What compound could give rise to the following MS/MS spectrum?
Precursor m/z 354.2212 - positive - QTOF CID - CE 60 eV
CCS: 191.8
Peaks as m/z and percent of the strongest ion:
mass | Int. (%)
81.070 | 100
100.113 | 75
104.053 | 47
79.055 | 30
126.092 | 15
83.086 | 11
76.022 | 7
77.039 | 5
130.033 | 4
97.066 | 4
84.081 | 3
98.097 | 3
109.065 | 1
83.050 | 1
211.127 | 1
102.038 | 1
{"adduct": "[M+H]+", "neutral_mass": "353.2137", "precursor_ion": "C18H32N3O2S+", "fragments": "126.092 C7H12NO+; 104.053 C4H10NS+; 100.113 C6H14N+; 81.070 C6H9+; 79.055 C6H7+", "diagnostic_ions": "84.081 = tetrahydropyridinium (piperidine type)", "formula": "C18H31N3O2S", "rdbe": "5", "groups": "amide; urea; thioether; piperidine", "smiles": "CC1CCN(C(=O)NC2CCC(C(=O)N3CCSCC3)CC2)CC1"}
